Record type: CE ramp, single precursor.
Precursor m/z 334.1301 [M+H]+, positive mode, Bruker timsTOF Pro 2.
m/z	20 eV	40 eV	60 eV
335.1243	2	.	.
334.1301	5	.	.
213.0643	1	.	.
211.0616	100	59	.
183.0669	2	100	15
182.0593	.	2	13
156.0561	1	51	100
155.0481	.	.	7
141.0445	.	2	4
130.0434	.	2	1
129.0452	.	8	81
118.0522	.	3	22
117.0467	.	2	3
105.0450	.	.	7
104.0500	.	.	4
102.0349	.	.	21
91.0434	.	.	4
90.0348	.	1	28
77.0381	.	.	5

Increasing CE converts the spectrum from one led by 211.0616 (C11H7N4O+) to one led by 156.0561 (C9H6N3+).
For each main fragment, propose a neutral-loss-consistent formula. 211.0616 C11H7N4O+, 183.0669 C10H7N4+, 182.0593 C12H8NO+, 156.0561 C9H6N3+, 102.0349 C7H4N+, 90.0348 C6H4N+
Formula: C18H15N5O2
SMILES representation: COc1ccccc1NC(=O)c1cccc(-n2ncc(C#N)c2N)c1
